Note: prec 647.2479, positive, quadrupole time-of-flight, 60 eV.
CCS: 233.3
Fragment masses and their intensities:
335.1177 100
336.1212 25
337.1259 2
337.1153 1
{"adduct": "[2M+Na]+", "neutral_mass": "312.1285", "formula": "C15H18F2N2O3"}
